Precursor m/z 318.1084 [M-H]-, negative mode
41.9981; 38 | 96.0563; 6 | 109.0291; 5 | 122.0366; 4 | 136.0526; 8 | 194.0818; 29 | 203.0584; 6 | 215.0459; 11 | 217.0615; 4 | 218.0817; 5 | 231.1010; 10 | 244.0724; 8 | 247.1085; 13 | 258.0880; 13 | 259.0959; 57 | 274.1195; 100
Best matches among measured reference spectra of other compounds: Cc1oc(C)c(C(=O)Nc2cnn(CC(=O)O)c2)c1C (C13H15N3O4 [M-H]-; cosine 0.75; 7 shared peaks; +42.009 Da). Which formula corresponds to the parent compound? C15H17N3O5. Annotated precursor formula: C15H16N3O5-. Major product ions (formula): 274.1195 C14H16N3O3-; 258.0880 C13H12N3O3-; 244.0724 C12H10N3O3-; 194.0818 C10H12NO3-; 41.9981 CNO-. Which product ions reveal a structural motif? 41.9981 = cyanate. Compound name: 2-[4-(3,5-dimethoxy-4-methylbenzamido)-1H-pyrazol-1-yl]acetic acid. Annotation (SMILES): COc1cc(C(=O)Nc2cnn(CC(=O)O)c2)cc(OC)c1C. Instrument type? Orbitrap ID-X. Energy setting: 30% (normalized).
